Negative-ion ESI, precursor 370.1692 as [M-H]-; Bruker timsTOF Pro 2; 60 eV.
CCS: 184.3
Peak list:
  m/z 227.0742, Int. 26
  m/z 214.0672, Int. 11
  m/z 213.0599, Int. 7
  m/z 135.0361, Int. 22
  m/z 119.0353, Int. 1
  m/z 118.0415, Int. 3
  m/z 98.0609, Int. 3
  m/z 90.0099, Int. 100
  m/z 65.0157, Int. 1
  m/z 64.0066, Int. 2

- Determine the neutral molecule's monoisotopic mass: 371.1758
- Which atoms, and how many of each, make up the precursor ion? C19H21FN5O2-
- Peak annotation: 227.0742 C12H8FN4-, 213.0599 C11H6FN4-, 98.0609 C5H8NO-, 90.0099 C4N3-
- Formula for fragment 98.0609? C5H8NO-
- Product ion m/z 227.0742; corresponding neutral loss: C7H13NO2
- Provide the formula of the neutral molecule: C19H22FN5O2
- How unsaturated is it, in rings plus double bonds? 11
- Which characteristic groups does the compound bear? amide; aniline nitrogen; nitrile; benzene ring; pyrazole; aryl fluoride
- Assigned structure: CC1(C(=O)NCCCc2nn(-c3ccc(F)cc3)c(N)c2C#N)CCCO1
